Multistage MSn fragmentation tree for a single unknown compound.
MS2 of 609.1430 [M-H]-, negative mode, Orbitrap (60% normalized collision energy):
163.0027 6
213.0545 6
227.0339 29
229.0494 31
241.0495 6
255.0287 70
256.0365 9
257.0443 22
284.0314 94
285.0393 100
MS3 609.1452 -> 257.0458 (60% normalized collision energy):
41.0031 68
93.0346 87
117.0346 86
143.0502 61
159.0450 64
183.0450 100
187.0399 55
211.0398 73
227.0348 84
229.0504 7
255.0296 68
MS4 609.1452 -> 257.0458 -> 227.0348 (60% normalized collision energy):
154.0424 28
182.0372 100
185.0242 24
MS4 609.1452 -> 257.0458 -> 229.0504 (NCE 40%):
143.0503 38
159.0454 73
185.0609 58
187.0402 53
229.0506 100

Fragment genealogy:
C27H29O16- -(C13H20O11)-> C14H9O5- -(CH2O)-> C13H7O4-
C27H29O16- -(C13H20O11)-> C14H9O5- -(CO)-> C13H9O4-
{"formula": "C27H30O16", "class": "Flavonoids", "np_class": "Shikimates and Phenylpropanoids > Flavonoids", "name": "Kaempferol 3-O-gentiobioside", "smiles": "O=c1c(OC2OC(COC3OC(CO)C(O)C(O)C3O)C(O)C(O)C2O)c(-c2ccc(O)cc2)oc2cc(O)cc(O)c12", "reported_from": "Senna alata, Tribulus terrestris, Meconopsis horridula, Meconopsis grandis and others"}
